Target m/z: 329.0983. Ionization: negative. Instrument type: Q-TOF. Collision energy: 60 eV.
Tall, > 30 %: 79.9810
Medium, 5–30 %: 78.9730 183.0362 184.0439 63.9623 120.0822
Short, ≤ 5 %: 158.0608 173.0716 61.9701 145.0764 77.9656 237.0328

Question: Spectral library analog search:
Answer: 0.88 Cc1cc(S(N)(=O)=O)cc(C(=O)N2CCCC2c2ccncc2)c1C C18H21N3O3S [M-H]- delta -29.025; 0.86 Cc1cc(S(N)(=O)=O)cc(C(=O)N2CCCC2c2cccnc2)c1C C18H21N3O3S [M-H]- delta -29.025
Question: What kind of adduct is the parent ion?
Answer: [M-H]-
Question: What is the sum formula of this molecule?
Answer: C14H19FN2O4S
Question: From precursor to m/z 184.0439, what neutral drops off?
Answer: C6H8FNO2
Question: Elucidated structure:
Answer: Cc1cc(S(N)(=O)=O)cc(C(=O)N2CC(F)CC2CO)c1C
